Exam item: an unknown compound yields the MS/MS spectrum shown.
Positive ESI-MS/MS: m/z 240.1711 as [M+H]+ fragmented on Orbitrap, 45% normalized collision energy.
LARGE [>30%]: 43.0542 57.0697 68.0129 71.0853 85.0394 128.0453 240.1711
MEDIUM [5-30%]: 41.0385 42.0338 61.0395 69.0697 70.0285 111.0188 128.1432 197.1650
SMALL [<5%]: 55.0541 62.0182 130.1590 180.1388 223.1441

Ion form [M+H]+; neutral M computed as 240.1711 - 1.0073 = 239.1638.
Tolerance 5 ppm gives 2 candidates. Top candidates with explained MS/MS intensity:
C12H21N3O2 +1.9 ppm, 99%
C9H22FN3O3 -2.9 ppm, 44%
Final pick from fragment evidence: C12H21N3O2, at +1.9 ppm, RDBE 4.
The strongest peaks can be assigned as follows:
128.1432 C8H18N+, loss of C4H4N2O2
128.0453 C4H6N3O2+, loss of C8H16
85.0394 C3H5N2O+, loss of C9H17NO
71.0853 C5H11+, loss of C7H11N3O2
57.0697 C4H9+, loss of C8H13N3O2; butyl cation
43.0542 C3H7+, loss of C9H15N3O2
41.0385 C3H5+, loss of C9H17N3O2
Product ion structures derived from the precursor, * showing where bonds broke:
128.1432 *NCCCCCCCC
128.0453 *Nc1cc(=O)[nH]c(=O)[nH]1
71.0853 *CCCCC
57.0697 *CCCC
Note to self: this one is CCCCCCCCNc1cc(=O)[nH]c(=O)[nH]1, C12H21N3O2.
Which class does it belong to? Organoheterocyclic compounds > Diazines > Pyrimidines and pyrimidine derivatives
